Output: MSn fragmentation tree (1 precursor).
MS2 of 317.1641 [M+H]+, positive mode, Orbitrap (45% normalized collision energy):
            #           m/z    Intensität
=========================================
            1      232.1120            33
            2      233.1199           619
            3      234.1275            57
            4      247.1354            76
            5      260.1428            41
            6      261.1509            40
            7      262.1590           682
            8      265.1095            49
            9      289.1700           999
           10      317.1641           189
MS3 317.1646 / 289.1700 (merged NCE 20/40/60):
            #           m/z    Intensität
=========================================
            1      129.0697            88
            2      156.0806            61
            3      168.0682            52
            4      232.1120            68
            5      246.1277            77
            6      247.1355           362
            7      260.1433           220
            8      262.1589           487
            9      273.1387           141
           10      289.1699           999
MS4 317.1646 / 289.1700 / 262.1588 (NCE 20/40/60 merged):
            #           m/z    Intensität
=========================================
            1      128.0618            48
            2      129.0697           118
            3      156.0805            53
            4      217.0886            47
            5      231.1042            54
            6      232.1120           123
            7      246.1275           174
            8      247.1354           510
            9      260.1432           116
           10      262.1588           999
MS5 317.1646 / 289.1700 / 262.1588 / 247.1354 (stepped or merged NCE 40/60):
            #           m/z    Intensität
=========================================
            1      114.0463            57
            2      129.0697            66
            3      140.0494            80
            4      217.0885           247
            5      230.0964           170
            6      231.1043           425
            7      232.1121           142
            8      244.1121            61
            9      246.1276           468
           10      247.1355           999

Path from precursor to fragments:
C21H21N2O+, minus CO gives C20H21N2+, minus CHN gives C19H20N+, minus CH3 gives C18H17N+
{"formula": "C21H20N2O", "smiles": "c1cccc2c(C(=O)NC3CC3)cc(-c3ccc(C)cc3C)nc12"}
